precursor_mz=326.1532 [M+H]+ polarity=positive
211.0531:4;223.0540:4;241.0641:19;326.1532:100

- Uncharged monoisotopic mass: 325.1460
- State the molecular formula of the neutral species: C15H23N3O3S
- What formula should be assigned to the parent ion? C15H24N3O3S+
- Identify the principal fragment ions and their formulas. 241.0641 C10H13N2O3S+, 223.0540 C10H11N2O2S+, 211.0531 C9H11N2O2S+
- Which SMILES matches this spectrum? O=S(=O)(c1cccnc1N1CCC(CO)C1)N1CCCCC1
- Instrument: Orbitrap ID-X
- Which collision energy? 20% (normalized)
